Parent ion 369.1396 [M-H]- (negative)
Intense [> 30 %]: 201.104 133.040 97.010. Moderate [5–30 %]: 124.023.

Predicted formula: C19H22N4O2S. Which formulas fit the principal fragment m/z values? 201.104 C12H13N2O-, 133.040 C7H5N2O-, 124.023 C6H6NS-. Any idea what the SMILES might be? NC(=O)C1CCN(c2ccccc2NC(=O)c2scnc2C2CC2)CC1. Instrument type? Bruker timsTOF Pro 2. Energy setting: 40 eV. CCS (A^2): 211.8.
